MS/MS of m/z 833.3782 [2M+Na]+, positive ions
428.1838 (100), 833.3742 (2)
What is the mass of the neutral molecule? 405.1940. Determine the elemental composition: C25H27NO4. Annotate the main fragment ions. 428.1838 C25H27NNaO4+. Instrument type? Bruker timsTOF Pro 2. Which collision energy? 20 eV. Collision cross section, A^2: 284.2.
